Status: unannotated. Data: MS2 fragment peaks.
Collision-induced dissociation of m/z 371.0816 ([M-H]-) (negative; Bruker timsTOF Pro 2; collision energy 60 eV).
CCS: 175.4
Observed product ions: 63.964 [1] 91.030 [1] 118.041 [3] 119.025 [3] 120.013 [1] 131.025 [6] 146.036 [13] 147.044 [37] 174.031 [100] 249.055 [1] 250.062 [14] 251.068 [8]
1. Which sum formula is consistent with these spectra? C17H16N4O4S
2. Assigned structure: O=C(Nc1ccc2[nH]c(=O)[nH]c2c1)c1cccc(S(=O)(=O)NC2CC2)c1
